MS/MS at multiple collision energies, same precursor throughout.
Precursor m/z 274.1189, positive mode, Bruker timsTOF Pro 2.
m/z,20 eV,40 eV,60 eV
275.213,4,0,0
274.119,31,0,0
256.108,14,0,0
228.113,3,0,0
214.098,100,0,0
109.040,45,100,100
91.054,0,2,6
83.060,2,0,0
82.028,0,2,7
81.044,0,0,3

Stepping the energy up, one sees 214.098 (C12H12N3O+) lose its lead to 109.040 (C5H5N2O+).
Note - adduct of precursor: [M+H]+. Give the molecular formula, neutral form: C14H15N3O3. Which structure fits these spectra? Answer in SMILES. Cn1cc(C(=O)Nc2ccc(CCC(=O)O)cc2)cn1.
